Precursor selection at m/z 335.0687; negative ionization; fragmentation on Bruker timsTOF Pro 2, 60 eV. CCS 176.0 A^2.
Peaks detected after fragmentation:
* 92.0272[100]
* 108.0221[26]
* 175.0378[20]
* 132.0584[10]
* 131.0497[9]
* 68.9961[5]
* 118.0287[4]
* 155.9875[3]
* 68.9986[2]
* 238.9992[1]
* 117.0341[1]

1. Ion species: [M-H]-
2. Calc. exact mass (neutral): 336.0755
3. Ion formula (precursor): C13H14F3N2O3S-
4. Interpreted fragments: 175.0378 C8H6F3O-; 92.0272 C6H4O-; 68.9961 CF3-
5. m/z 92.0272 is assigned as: C6H4O-
6. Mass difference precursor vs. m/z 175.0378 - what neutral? C5H8N2O2S
7. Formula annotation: C13H15F3N2O3S
8. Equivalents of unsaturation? 6
9. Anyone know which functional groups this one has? secondary amine; sulfonamide; benzene ring; piperidine; pyrrolidine; trifluoromethyl
10. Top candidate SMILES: O=S(=O)(NC1C2CNCC21)c1ccc(OCC(F)(F)F)cc1
11. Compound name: N-[(1R,5S,6R)-3-azabicyclo[3.1.0]hexan-6-yl]-4-(2,2,2-trifluoroethoxy)benzene-1-sulfonamide
